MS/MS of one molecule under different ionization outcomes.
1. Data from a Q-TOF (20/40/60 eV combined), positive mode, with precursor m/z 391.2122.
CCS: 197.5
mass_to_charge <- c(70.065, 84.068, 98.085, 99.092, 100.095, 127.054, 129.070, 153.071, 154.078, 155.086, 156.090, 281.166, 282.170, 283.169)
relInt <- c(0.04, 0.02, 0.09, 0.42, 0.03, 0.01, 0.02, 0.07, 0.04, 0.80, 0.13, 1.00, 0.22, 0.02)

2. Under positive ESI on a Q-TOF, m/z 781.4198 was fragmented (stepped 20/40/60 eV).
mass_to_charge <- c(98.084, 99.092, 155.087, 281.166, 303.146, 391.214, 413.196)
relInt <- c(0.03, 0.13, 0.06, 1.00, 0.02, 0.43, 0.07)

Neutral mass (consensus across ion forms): 390.2049 from 391.2122 as [M+H]+, 390.2063 from 781.4198 as [2M+H]+
{"formula": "C23H26N4O2", "fragments": "from the [M+H]+ precursor, 281.166 C18H21N2O+, 155.086 C12H11+, 153.071 C12H9+, 99.092 C5H11N2+, 98.085 C5H10N2+", "smiles": "CN1CCN(C(=O)C(C)c2ccc3ccccc3c2)CC1c1nc(C2CC2)no1"}
